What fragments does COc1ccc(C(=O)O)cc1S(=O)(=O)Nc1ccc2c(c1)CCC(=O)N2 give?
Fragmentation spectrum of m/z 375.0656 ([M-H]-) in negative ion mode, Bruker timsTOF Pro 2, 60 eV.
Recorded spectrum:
strong (>30%): 161.072
medium (5-30%): 77.041 121.030 160.064
weak (<5%): 105.035 133.040
